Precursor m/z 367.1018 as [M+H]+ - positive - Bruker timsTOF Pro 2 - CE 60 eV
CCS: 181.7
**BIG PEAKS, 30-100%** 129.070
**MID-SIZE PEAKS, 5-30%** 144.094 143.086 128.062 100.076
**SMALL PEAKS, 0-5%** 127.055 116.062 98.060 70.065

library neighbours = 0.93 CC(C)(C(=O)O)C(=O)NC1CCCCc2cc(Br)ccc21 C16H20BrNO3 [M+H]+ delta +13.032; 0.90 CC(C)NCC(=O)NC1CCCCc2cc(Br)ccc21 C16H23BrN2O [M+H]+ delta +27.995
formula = C17H23BrN2O2
groups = amide, primary amine, benzene ring, aryl bromide
smiles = NC1(C(=O)NC2CCCCc3cc(Br)ccc32)CCOCC1
